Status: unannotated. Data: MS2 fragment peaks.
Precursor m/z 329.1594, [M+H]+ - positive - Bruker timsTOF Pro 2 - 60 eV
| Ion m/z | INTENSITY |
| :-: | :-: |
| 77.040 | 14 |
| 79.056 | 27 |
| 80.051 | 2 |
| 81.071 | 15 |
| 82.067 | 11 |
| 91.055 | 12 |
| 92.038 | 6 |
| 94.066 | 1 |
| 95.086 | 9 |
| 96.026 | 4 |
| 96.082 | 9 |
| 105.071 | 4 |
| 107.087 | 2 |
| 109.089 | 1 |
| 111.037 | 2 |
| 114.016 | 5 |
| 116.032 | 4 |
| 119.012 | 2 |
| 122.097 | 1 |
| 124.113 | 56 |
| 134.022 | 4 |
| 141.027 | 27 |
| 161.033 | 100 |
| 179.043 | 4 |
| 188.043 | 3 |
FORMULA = C15H19F3N4O
GROUPS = amide; primary amine; pyrimidine; trifluoromethyl
NAME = N-{1-aminospiro[2.5]octan-6-yl}-4-methyl-6-(trifluoromethyl)pyrimidine-2-carboxamide
SMILES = FC(F)(F)c1cc(C)nc(C(=O)NC2CCC3(CC2)CC3N)n1
